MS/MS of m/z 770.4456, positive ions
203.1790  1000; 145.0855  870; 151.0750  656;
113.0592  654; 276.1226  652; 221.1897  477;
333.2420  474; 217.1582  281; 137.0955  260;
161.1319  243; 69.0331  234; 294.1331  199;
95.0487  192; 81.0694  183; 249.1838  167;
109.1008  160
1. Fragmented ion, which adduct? [M+H]+
2. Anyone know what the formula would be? C43H63NO11
3. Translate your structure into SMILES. COC1CC(OC2C(C)=CCC3CC(CC4(CCC(C)C(C5CCCCC5)O4)O3)OC(=O)C3C=C(C)C(=NO)C4OCC(=CC=CC2C)C34O)OC(C)C1O
4. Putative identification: selamectin
5. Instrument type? Orbitrap ID-X
6. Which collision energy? NCE 20%
